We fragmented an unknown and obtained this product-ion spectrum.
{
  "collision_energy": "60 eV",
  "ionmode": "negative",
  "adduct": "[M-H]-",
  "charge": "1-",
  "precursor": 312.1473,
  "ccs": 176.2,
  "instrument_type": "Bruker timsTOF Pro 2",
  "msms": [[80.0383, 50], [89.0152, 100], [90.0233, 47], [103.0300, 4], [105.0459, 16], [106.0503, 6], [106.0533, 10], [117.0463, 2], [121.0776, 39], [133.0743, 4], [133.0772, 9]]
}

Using [M-H]-, the arithmetic 312.1473 + 1.0073 gives 313.1546 Da for M.
My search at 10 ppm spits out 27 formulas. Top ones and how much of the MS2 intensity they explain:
C13H20FN5O3 -1.4 ppm, 100%
C16H19N5O2 +2.2 ppm, 100%
C14H24N3O3P -3.0 ppm, 100%
C11H20ClN9 +5.0 ppm, 97%
C13H23N5O2S -8.5 ppm, 100%
Parsimony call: C16H19N5O2 (+2.2 ppm, RDBE 10) beats C13H20FN5O3, which covers the fragments equally but needs more heteroatom kinds.
Major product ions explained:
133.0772 C8H9N2-, loss of C8H9N3O2
121.0776 C7H9N2-, loss of C9H9N3O2
106.0533 C6H6N2-, loss of C10H12N3O2
105.0459 C6H5N2-, loss of C10H13N3O2
90.0233 C5H2N2-, loss of C11H16N3O2
89.0152 C5HN2-, loss of C11H17N3O2
80.0383 C4H4N2-, loss of C12H14N3O2
Pieces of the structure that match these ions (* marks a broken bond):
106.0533 *c1ccc(C#N)n1C
105.0459 *c1ccc(C#N)n1C
90.0233 *c1ccc(C#N)n1*
89.0152 *c1ccc(C#N)n1*
These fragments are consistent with 5-cyano-1-methyl-N-{[(2R,3S)-2-(1H-pyrazol-5-yl)oxan-3-yl]methyl}-1H-pyrrole-2-carboxamide, C16H19N5O2 (Cn1c(C#N)ccc1C(=O)NCC1CCCOC1c1ccn[nH]1).
